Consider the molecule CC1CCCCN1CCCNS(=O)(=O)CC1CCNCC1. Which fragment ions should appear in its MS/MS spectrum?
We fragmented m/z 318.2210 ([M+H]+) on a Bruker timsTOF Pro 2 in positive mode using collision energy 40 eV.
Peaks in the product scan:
98.0971 100
112.1125 10
140.1436 18
157.1703 13
162.0587 17
CCS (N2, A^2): 177.8
